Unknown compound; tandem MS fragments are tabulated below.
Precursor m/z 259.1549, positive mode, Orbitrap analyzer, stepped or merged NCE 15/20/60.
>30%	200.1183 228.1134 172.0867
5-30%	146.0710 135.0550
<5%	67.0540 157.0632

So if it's [M+H]+, the molecule itself is 259.1549 - 1.0073 = 258.1476 Da.
Searched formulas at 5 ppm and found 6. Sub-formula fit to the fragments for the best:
C14H26S2 +0.1 ppm, 1%
C14H18N4O -1.7 ppm, 100%
C6H20ClFN8 -2.8 ppm, 30%
C9H18F4N4 +3.3 ppm, 65%
C7H15FN10 +4.3 ppm, 70%
m/z 228.1134 fits C13H14N3O+ from C14H18N4O but has no sub-formula in C7H15FN10.
With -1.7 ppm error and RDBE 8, C14H18N4O fits the fragments better than the alternatives.
Observed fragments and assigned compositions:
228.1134 C13H14N3O+, loss of methylamine (CH5N)
200.1183 C12H14N3+, loss of C2H5NO
172.0867 C10H10N3+, loss of C4H9NO
146.0710 C8H8N3+, loss of C6H11NO
Fragment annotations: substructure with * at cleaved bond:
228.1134 *C(=O)C1CCCCN1c1ccc(C#N)c(C)n1
200.1183 *C1CCCCN1c1ccc(C#N)c(C)n1
172.0867 *CCCN(*)c1ccc(C#N)c(C)n1
146.0710 *CN(*)c1ccc(C#N)c(C)n1
What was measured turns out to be CNC(=O)C1CCCCN1c1ccc(C#N)c(C)n1, i.e. C14H18N4O.
